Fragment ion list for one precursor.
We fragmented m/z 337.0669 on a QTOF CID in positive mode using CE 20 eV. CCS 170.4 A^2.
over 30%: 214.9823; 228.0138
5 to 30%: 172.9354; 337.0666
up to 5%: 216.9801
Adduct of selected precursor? [M+H]+
Assign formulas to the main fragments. 228.0138 C8H11BrN3+, 214.9823 C7H8BrN2O+, 172.9354 C4H2BrN2O+
Neutral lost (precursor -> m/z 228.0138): C6H7NO
Formula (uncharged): C14H17BrN4O
Output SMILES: Cc1cccnc1N(C)C(=O)c1nn(C(C)C)cc1Br
